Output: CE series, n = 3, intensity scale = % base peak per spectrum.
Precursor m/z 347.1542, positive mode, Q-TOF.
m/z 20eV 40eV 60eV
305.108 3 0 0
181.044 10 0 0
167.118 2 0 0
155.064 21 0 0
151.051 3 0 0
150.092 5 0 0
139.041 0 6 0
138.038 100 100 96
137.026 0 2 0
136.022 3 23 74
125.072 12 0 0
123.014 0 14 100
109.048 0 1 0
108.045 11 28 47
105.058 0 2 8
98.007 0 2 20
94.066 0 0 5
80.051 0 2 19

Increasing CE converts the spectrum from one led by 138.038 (C7H8NS+) to one led by 123.014 (C6H5NS+).
Adduct: [M+H]+
Fragments: 155.064 C7H11N2S+; 138.038 C7H8NS+; 136.022 C7H6NS+; 125.072 C6H9N2O+; 123.014 C6H5NS+; 108.045 C6H6NO+; 98.007 C4H4NS+; 80.051 C5H6N+
Formula: C17H22N4O2S
Smiles: O=C(NCc1cccnc1OC(C)C)NC(c1nccs1)C1CC1
